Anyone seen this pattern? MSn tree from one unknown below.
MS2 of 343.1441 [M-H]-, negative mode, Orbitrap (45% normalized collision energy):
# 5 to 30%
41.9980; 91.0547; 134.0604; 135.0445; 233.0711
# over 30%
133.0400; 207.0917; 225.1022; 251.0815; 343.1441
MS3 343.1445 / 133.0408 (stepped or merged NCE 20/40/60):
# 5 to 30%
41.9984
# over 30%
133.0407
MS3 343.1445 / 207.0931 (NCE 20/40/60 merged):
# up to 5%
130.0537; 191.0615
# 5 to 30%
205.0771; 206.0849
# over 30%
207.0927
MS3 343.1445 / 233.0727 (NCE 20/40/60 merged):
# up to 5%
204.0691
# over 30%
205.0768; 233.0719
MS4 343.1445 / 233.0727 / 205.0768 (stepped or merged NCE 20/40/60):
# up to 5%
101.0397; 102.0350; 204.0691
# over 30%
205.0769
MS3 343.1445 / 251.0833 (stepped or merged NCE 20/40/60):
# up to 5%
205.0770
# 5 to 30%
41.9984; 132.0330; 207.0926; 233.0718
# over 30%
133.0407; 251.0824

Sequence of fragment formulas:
C22H19N2O2-, minus C15H14O gives C7H5N2O-
C22H19N2O2-, minus C8H8O2 gives C14H11N2-
C22H19N2O2-, minus C7H10O gives C15H9N2O-, minus CO gives C14H9N2-
C22H19N2O2-, minus C7H8 gives C15H11N2O2-
1. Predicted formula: C22H20N2O2
2. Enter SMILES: Cc1ccccc1C(=O)Nc1ccccc1NC(=O)c1ccccc1C
